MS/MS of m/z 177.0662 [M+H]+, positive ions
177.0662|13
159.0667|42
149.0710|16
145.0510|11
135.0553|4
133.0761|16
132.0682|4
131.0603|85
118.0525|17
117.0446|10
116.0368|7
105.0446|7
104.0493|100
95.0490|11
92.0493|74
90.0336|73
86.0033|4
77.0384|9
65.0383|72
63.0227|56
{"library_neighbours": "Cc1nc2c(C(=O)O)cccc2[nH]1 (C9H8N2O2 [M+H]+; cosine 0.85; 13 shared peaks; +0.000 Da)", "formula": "C9H8N2O2", "rdbe": "7", "smiles": "Cn1cnc2cccc(C(=O)O)c21", "instrument": "Orbitrap ID-X", "collision_energy": "NCE 60"}
